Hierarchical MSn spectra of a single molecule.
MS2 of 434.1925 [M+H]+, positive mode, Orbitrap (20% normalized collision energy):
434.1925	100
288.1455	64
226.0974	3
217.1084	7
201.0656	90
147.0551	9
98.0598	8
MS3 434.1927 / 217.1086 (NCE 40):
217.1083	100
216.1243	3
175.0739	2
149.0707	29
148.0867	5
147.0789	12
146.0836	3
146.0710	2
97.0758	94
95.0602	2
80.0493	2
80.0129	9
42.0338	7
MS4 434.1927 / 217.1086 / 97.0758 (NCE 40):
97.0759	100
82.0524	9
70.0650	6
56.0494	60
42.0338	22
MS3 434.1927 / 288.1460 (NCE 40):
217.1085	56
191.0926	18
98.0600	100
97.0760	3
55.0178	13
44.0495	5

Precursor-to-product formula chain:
C22H24N7O3+, minus C11H11N3O2 gives C11H13N4O+, minus C6H4N2O gives C5H9N2+
C22H24N7O3+, minus C8H6N2O gives C14H18N5O2+
Anyone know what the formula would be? C22H23N7O3
Give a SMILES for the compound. Cc1cc(C)n(-c2ccc(=O)n(CCNC(=O)CCn3cnc4ccccc4c3=O)n2)n1
